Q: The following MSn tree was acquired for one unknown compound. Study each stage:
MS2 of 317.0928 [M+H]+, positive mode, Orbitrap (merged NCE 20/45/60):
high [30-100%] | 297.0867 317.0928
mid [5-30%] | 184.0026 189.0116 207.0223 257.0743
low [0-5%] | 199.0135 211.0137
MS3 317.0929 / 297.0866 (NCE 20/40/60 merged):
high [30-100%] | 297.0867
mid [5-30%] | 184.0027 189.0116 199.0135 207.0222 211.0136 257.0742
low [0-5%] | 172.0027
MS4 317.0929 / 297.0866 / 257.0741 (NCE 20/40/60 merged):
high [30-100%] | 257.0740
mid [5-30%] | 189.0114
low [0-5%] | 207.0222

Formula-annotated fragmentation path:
C14H16F3N2OS+, minus FH gives C14H15F2N2OS+, minus F2H2 gives C14H13N2OS+
{"formula": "C14H15F3N2OS", "smiles": "OCC1CCN(c2nc3c(C(F)(F)F)cccc3s2)CC1"}
